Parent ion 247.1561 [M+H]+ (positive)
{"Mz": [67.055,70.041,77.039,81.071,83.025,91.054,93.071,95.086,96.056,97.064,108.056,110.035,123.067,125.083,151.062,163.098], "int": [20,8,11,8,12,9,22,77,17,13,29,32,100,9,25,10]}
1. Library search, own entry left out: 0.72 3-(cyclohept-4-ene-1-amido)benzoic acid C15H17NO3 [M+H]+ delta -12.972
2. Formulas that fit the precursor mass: C10H19FN4O2 (-1.5 ppm), C13H18N4O (+3.1 ppm), C12H23ClN2O (-4.3 ppm), C8H18F4N4 (+8.4 ppm); 7 CHNOPSFCl formulas within 10 ppm
3. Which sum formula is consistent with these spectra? C13H18N4O
4. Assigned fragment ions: 151.062 C6H7N4O+; 123.067 C5H7N4+; 108.056 C5H6N3+; 97.064 C6H9O+; 96.056 C4H6N3+; 95.086 C7H11+; 93.071 C7H9+; 67.055 C5H7+
5. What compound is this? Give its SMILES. O=C(C(C1CC1)C1CC1)N1CCn2ncnc2C1
6. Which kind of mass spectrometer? Bruker timsTOF Pro 2
7. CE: 40 eV
8. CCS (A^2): 161.8
